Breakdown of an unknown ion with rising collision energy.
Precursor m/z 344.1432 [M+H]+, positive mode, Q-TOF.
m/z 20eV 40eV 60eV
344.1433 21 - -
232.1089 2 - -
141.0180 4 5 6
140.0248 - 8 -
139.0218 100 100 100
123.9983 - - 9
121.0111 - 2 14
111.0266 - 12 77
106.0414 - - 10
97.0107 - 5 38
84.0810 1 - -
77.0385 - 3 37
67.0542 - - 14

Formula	C18H21N3O2S
Name	N-[1-(3-ethylthiophene-2-carbonyl)piperidin-4-yl]pyridine-3-carboxamide
Smiles	CCc1ccsc1C(=O)N1CCC(NC(=O)c2cccnc2)CC1
